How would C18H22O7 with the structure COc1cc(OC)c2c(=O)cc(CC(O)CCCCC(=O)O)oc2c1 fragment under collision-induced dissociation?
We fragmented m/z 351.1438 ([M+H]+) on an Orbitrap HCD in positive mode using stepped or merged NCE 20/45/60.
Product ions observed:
s >30%: 291.1229 [C16H19O5+]; 351.1443 [C18H23O7+]
m 5-30%: 167.0341; 181.0498; 219.0654 [C12H11O4+]; 220.0733 [C12H12O4+]; 289.1438 [C17H21O4+]
w <5%: 233.0810 [C13H13O4+]
